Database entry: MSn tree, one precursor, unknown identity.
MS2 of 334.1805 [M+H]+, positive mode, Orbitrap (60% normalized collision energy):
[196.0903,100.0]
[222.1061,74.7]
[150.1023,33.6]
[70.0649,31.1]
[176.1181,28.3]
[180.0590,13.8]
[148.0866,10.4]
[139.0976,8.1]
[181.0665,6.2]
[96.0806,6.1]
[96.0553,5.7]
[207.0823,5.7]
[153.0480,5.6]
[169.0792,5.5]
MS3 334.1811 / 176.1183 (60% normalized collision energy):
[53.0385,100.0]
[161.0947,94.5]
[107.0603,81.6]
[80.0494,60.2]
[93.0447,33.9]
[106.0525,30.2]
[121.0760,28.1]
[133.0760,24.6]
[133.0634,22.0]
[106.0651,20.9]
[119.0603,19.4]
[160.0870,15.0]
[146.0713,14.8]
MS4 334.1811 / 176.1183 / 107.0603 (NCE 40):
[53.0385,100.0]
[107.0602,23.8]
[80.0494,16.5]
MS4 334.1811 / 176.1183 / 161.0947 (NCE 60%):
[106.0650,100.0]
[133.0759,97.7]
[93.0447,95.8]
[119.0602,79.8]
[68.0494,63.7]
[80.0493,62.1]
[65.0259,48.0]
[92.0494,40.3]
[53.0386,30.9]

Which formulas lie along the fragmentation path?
C15H24N7S+, minus C5H10N4S gives C10H14N3+, minus C4H7N gives C6H7N2+
C15H24N7S+, minus C5H10N4S gives C10H14N3+, minus CH3 gives C9H11N3+
- Molecular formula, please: C15H23N7S
- What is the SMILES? CCc1cc(N2CCN(CCn3nccn3)CC2)nc(SC)n1
